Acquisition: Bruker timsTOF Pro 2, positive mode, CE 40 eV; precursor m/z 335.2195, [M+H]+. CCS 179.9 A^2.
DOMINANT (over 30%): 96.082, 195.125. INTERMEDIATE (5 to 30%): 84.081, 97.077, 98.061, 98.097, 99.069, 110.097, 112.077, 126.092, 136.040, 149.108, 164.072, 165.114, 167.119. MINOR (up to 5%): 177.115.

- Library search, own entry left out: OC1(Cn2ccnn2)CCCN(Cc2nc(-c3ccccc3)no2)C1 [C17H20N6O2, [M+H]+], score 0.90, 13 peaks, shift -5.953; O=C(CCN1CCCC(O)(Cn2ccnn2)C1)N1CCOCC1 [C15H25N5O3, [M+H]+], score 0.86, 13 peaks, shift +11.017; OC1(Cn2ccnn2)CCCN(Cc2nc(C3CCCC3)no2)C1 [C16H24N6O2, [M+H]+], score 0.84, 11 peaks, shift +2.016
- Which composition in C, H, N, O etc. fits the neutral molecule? C16H26N6O2
- Write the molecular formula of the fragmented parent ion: C16H27N6O2+
- Which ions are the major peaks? 195.125 C9H15N4O+; 126.092 C7H12NO+; 112.077 C6H10NO+; 98.061 C5H8NO+; 96.082 C6H10N+
- In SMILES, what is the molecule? CC(C)CCc1noc(CN2CCCC(O)(Cn3ccnn3)C2)n1
